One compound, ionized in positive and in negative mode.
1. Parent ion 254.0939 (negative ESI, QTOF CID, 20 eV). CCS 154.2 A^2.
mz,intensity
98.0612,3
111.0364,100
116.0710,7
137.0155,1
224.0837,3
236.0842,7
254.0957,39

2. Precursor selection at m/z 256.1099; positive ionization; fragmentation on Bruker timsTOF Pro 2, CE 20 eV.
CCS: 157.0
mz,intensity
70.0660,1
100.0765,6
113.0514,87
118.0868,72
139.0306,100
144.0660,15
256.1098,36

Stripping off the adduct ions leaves 255.1012 from 254.0939 as [M-H]-; 255.1026 from 256.1099 as [M+H]+.
Formula	C11H14FN3O3
Fragments	from the [M+H]+ precursor, 144.0660 C6H10NO3+; 139.0306 C6H4FN2O+; 118.0868 C5H12NO2+; 113.0514 C5H6FN2+; 100.0765 C5H10NO+
Smiles	O=C(Nc1ccncc1F)N1CCOCC1CO
